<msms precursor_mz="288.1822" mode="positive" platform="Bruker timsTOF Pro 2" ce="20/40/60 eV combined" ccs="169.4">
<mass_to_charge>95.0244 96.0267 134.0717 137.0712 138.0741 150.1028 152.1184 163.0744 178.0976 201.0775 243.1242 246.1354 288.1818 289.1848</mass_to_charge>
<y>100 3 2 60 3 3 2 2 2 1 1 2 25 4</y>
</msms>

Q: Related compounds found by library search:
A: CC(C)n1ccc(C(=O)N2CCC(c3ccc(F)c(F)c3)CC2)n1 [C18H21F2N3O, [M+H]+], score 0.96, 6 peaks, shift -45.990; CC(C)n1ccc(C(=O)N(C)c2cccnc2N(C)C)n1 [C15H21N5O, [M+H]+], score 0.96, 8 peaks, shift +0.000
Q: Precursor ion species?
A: [M+H]+
Q: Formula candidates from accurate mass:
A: C15H21N5O (+1.1 ppm), C15H29NS2 (+2.7 ppm), C12H22FN5O2 (-2.9 ppm); 9 CHNOPSFCl formulas within 10 ppm
Q: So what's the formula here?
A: C15H21N5O
Q: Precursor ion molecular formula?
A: C15H22N5O+
Q: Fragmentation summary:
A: 137.0712 C7H9N2O+; 95.0244 C4H3N2O+
Q: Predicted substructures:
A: amide, pyridine, pyrazole
Q: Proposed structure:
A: CC(C)n1nccc1C(=O)N(C)c1cccnc1N(C)C
